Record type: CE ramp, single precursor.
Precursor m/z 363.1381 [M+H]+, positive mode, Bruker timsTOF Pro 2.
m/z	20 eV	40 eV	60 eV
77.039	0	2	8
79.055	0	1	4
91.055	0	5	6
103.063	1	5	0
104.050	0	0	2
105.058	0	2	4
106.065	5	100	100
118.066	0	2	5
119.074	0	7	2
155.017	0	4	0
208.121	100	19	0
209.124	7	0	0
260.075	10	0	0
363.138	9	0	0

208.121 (C11H16N2O2+) is most intense at low collision energy but is overtaken by 106.065 (C7H8N+) at high collision energy.
{"formula": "C18H22N2O4S", "smiles": "Cc1ccc(S(=O)(=O)N(CCC(=O)NCCO)c2ccccc2)cc1", "name": "N-(2-hydroxyethyl)-3-(N-phenyl-4-methylbenzenesulfonamido)propanamide"}
